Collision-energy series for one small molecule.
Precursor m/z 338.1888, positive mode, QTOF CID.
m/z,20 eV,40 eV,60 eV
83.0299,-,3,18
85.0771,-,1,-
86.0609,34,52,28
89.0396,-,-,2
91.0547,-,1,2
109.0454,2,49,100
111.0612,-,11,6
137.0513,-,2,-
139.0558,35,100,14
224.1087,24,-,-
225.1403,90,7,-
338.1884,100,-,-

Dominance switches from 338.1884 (C17H25FN3O3+) to 109.0454 (C7H6F+) across the collision energy range.
Q: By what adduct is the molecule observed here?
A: [M+H]+
Q: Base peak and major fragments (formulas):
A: 225.1403 C12H18FN2O+, 139.0558 C8H8FO+, 111.0612 C7H8F+, 109.0454 C7H6F+, 86.0609 C4H8NO+, 83.0299 C5H4F+
Q: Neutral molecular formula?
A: C17H24FN3O3
Q: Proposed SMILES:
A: COc1ccc(F)cc1CN1CCN(C(=O)C2COCCN2)CC1
